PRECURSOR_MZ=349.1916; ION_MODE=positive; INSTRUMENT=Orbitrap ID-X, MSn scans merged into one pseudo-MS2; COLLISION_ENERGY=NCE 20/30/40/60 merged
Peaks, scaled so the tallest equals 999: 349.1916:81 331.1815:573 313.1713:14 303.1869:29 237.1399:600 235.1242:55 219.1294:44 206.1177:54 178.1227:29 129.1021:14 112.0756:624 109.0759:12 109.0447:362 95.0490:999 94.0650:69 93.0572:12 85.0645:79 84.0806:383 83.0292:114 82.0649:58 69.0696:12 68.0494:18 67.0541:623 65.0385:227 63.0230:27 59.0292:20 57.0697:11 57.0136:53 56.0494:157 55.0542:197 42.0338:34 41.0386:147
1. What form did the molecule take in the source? [M+H]+
2. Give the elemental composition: C19H25FN2O3
3. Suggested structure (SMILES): O=C(NCc1ccc(F)cc1)C1CCN(C(=O)C2(O)CCCC2)CC1
